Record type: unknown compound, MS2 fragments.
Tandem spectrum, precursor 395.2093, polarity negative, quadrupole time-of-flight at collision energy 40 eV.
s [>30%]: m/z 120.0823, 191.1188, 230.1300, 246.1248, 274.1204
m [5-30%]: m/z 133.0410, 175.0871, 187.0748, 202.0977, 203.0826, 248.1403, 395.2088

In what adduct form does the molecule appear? [M-H]-. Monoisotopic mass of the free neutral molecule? 396.2161. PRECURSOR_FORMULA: C22H27N4O3-. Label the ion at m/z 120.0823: C8H10N-. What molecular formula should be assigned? C22H28N4O3. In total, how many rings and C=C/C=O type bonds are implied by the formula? 11. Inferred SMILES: CCc1ccccc1NC(=O)CNC(=O)c1ccc(N2CC(C)OC(C)C2)nc1.
